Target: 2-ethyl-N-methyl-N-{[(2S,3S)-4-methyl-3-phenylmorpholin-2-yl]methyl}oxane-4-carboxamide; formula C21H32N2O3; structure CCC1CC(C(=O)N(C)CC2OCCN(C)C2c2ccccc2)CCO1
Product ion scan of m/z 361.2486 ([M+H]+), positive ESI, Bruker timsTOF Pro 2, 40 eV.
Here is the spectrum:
  83.086 7.0
  91.055 9.6
  95.086 20.5
  99.068 46.9
  113.097 29.9
  117.071 11.4
  141.092 100.0
  144.082 6.2
  145.089 6.6
  146.098 5.7
  178.124 15.8
  190.124 99.0
  221.166 8.0
  288.198 10.2
Ion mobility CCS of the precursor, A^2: 195.0
